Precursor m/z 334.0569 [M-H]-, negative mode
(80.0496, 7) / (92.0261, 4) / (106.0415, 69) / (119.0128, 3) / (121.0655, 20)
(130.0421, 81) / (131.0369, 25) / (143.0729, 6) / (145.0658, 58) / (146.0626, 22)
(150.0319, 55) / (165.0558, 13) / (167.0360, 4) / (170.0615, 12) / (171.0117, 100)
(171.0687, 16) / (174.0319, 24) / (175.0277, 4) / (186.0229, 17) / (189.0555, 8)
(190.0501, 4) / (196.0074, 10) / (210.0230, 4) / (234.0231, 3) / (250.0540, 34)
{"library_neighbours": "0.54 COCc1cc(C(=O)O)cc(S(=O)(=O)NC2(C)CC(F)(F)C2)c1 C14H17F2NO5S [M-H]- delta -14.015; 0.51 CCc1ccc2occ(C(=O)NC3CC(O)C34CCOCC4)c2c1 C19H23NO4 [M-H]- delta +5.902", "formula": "C13H15F2NO5S", "precursor_ion": "C13H14F2NO5S-", "smiles": "COc1cc(S(=O)(=O)NC2(C)CC(F)(F)C2)ccc1C(=O)O", "name": "4-[(3,3-difluoro-1-methylcyclobutyl)sulfamoyl]-2-methoxybenzoic acid", "instrument": "Bruker timsTOF Pro 2", "collision_energy": "40 eV", "ccs": "172.3"}
